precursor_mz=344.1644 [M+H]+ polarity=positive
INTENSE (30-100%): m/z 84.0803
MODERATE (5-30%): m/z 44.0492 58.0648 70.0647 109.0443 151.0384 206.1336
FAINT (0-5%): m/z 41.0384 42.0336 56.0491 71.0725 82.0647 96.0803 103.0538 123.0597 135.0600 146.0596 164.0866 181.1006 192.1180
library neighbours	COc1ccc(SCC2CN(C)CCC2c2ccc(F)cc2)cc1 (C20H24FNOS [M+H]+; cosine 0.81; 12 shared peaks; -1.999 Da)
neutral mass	343.1584
candidate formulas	C13H19F2N7O2 (+0.9 ppm), C15H23ClFN5O (-1.1 ppm), C20H22FNO3 (-3.6 ppm), C14H30ClNO4S (-3.7 ppm); 26 CHNOPSFCl formulas within 5 ppm
formula	C20H22FNO3
fragments	206.1336 C13H17FN+; 84.0803 C5H10N+; 70.0647 C4H8N+; 58.0648 C3H8N+; 44.0492 C2H6N+
smiles	CN1CCC(c2ccc(F)cc2)C(COc2ccc3c(c2)OCO3)C1
name	N-Methylparoxetine
instrument	Orbitrap ID-X
collision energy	NCE 60
